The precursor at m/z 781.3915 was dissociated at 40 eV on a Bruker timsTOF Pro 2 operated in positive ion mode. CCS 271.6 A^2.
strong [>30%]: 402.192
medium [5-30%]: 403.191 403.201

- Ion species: [2M+Na]+
- What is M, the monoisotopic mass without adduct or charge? 379.2008
- Which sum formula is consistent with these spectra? C21H25N5O2
- Composition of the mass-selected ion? C42H50N10NaO4+
